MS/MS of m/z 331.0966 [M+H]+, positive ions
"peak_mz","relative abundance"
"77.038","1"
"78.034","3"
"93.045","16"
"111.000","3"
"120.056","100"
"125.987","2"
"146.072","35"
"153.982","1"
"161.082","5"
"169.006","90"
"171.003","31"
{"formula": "C16H15ClN4O2", "fragments": "169.006 C8H6ClO2+; 161.082 C8H9N4+; 146.072 C8H8N3+; 120.056 C6H6N3+; 111.000 C6H4Cl+", "smiles": "c1(OC)ccc(Cl)cc1C(=O)NC(C)c1nnc2ccccn12", "instrument": "Bruker timsTOF Pro 2", "collision_energy": "40 eV", "ccs": "178.8"}
